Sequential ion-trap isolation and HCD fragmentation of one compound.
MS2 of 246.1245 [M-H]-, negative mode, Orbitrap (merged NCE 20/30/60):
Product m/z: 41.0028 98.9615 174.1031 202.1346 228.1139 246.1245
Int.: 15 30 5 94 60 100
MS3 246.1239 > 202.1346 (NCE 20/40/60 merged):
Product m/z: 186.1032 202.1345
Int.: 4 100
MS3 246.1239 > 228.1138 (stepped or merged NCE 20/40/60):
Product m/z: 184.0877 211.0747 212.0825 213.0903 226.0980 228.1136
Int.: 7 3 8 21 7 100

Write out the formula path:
C13H16N3O2- -(CO2)-> C12H16N3-
C13H16N3O2- -(H2O)-> C13H14N3O-
Give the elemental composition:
C13H17N3O2
Inferred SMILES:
Cc1nc2c(c(C)nn2C)c(C)c1CCC(=O)O
